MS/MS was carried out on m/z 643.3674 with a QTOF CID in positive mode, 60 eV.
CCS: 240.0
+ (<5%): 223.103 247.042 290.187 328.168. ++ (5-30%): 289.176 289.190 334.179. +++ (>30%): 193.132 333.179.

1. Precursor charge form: [2M+Na]+
2. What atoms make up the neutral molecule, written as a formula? C16H26N2O4
3. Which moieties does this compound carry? carboxylic acid, amide, piperazine
4. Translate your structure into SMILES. CC(C)(C)C(=O)N1CCN(C(=O)CC2(CC(=O)O)CC2)CC1
